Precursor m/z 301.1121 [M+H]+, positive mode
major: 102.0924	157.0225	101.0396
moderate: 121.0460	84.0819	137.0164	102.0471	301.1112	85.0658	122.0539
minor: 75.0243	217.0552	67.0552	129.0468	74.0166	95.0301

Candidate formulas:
C14H18ClFN2O2 (+2.5 ppm), C13H23Cl2FO2 (-3.6 ppm), C9H21ClN4O3S (+8.4 ppm), C8H21N4O4PS (+9.0 ppm); 40 CHNOPSFCl formulas within 10 ppm
Assigned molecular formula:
C14H18ClFN2O2
Write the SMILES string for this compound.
CC(NC(=O)NC1(CO)CCC1)c1ccc(F)cc1Cl
Molecule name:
1-[(1R)-1-(2-chloro-4-fluorophenyl)ethyl]-3-[1-(hydroxymethyl)cyclobutyl]urea
Instrument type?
Bruker timsTOF Pro 2
Which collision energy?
stepped 20/40/60 eV
Collision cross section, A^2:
163.5
